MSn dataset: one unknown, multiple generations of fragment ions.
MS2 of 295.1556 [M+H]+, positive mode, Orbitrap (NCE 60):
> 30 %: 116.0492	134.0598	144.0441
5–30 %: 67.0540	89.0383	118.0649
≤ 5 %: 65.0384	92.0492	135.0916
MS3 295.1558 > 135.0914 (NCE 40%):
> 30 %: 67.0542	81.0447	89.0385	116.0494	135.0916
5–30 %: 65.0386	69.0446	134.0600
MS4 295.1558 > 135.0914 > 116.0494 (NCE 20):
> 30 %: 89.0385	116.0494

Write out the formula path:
C17H19N4O+ -(C9H8N2O)-> C8H11N2+ -(H5N)-> C8H6N+
Q: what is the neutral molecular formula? C17H18N4O
What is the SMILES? O=C(NC1CC(Cn2cccn2)C1)c1cc2ccccn2c1
